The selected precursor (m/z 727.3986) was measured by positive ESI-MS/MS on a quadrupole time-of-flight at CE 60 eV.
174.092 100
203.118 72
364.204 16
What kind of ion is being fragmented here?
[2M+H]+
Q: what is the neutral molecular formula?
C22H25N3O2
Peak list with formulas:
364.204 C22H26N3O2+; 203.118 C12H15N2O+; 174.092 C11H12NO+
Equivalents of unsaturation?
12
Annotated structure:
CN1C(=O)CCc2cc(CNc3cccc(N4CCCCC4=O)c3)ccc21
